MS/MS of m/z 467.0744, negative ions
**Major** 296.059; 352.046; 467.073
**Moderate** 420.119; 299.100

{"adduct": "[M+HCOO]-", "formula": "C19H14ClF3N4O2", "fragments": "296.059 C16H11ClN3O-", "rdbe": "13", "smiles": "O=C1CN(C(=O)c2ccc3ncn(-c4ccc(Cl)cc4)c3c2)CN1CC(F)(F)F", "name": "1-[1-(4-chlorophenyl)-1H-1,3-benzodiazole-6-carbonyl]-3-(2,2,2-trifluoroethyl)imidazolidin-4-one", "instrument": "Bruker timsTOF Pro 2", "collision_energy": "20 eV", "ccs": "200.5"}
